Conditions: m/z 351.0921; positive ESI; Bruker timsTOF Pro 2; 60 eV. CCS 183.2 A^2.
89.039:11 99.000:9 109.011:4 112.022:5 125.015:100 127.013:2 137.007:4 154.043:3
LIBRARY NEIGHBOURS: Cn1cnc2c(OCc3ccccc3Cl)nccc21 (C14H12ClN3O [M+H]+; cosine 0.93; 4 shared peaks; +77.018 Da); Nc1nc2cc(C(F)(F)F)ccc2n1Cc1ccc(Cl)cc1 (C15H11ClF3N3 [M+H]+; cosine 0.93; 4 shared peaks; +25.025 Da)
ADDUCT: [M+H]+
CANDIDATE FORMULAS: C17H19ClN2O2S (-2.2 ppm), C10H19FO12 (-3.5 ppm), C14H14N4O7 (-4.1 ppm), C12H14ClF3N6O (-6.1 ppm), C17H19Cl2F3 (+9.2 ppm); 118 CHNOPSFCl formulas within 10 ppm
FORMULA: C17H19ClN2O2S
FRAGMENTS: 125.015 C7H6Cl+, 112.022 C5H6NS+, 89.039 C7H5+
DIAGNOSTIC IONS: 125.015 = chlorobenzyl
RDBE: 9
NAME: N-[(3-chlorophenyl)methyl]-3-acetamido-N-methyl-3-(thiophen-2-yl)propanamide
SMILES: CC(=O)NC(CC(=O)N(C)Cc1cccc(Cl)c1)c1cccs1
